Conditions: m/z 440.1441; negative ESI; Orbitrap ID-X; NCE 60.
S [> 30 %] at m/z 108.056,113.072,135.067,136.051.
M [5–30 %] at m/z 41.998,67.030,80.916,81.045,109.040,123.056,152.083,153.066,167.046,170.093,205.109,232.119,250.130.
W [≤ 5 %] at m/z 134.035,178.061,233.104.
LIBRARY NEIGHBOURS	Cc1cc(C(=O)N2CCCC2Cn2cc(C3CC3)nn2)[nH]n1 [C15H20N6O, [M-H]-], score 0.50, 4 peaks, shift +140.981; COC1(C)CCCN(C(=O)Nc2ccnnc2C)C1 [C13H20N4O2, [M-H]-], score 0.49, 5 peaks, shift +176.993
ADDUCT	[M+Cl]-
NEUTRAL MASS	405.1761
CANDIDATE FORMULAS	C17H25F6NO3 (+2.1 ppm), C17H23N7O5 (-3.4 ppm), C16H30ClF2NO6 (+4.3 ppm), C17H29ClFN5OS (-4.5 ppm); 58 CHNOPSFCl formulas within 5 ppm
FORMULA	C17H23N7O5
CLASS	Amino acids, peptides, and analogues
SMILES	CN1C(=O)CC(C(=O)NC(Cc2cnc[nH]2)C(=O)N2CCCC2C(N)=O)NC1=O
NAME	Taltirelin
